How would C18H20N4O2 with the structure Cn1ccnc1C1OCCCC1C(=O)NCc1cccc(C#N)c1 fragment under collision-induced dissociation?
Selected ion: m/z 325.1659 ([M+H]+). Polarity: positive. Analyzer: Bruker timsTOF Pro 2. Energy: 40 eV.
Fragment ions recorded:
83.0614 3 C4H7N2+
95.0611 6 C5H7N2+
107.0611 4 C6H7N2+
109.0405 6 C5H5N2O+
111.0460 9 C6H7O2+
116.0502 7 C8H6N+
120.0691 4 C7H8N2+
121.0767 12 C7H9N2+
122.0844 13 C7H10N2+
133.0768 5 C8H9N2+
134.0840 3 C8H10N2+
137.1074 3 C8H13N2+
147.0925 14 C9H11N2+
149.0714 4 C8H9N2O+
149.1079 25 C9H13N2+
165.0664 9 C8H9N2O2+
165.1028 5 C9H13N2O+
167.1186 100 C9H15N2O+
175.0874 9 C10H11N2O+
193.0978 52 C10H13N2O2+
